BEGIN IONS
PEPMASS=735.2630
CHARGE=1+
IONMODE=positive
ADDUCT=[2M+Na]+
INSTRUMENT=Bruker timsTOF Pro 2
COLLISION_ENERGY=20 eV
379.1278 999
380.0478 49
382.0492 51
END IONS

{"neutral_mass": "356.1372", "formula": "C19H20N2O5"}
